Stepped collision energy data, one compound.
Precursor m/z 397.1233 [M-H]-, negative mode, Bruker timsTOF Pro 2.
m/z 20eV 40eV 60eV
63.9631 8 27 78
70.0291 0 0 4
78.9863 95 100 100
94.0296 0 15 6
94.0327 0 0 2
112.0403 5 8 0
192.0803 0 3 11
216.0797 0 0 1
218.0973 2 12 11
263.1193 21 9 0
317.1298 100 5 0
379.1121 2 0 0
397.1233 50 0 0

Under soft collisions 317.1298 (C20H17N2O2-) leads; under hard collisions 78.9863 (CH3O2S-) leads.
Which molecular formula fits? C21H22N2O4S. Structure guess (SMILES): O=C(CCc1c(-c2ccccc2)[nH]c2ccccc12)NC1CS(=O)(=O)CC1O.
